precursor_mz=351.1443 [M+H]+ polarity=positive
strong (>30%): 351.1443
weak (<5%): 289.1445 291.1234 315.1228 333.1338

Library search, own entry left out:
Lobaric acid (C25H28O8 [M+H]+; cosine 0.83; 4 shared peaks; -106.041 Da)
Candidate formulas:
C18H22O7 (+1.3 ppm), C12H15FN10O2 (+1.9 ppm), C14H26F4OS2 (+2.6 ppm); 36 CHNOPSFCl formulas within 5 ppm
Elemental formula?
C18H22O7
What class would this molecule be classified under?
Organoheterocyclic compounds > Benzopyrans > 1-benzopyrans
Functional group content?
carboxylic acid, alcohol, methoxy, benzene ring
Connectivity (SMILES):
COc1cc(OC)c2c(=O)cc(CC(O)CCCCC(=O)O)oc2c1
Instrument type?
Orbitrap ID-X
CE:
NCE 20
